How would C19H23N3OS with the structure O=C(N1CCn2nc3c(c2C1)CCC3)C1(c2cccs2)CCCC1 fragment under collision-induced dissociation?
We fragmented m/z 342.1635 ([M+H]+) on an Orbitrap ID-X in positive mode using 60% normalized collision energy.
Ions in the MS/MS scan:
+++ (above 30% of base peak) | 67.0540 [C5H7+] 97.0105 [C5H5S+] 151.0574 [C9H11S+]
++ (5-30%) | 85.0104 [C4H5S+] 106.0650 [C7H8N+] 121.0759 [C7H9N2+] 134.0838 [C8H10N2+] 135.0915 [C8H11N2+] 136.0993 [C8H12N2+] 162.1027 [C9H12N3+] 164.1179 [C9H14N3+] 190.0974 [C10H12N3O+]
+ (below 5%) | 121.0397 147.0917 [C9H11N2+] 163.1107
